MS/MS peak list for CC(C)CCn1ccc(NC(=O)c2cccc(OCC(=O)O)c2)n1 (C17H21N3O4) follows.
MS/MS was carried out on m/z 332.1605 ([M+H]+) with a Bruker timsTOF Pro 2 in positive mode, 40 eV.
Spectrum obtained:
(121.0291; 6) C7H5O2+
(151.0402; 9) C8H7O3+
(179.0349; 54) C9H7O4+
(185.0589; 7)
(186.0666; 6) C10H8N3O+
(216.0776; 8) C11H10N3O2+
(227.1420; 30)
(244.0722; 62) C12H10N3O3+
(255.1373; 24)
(256.1444; 18) C15H18N3O+
(262.0832; 8) C12H12N3O4+
(314.1511; 100) C17H20N3O3+
Collision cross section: 185.9
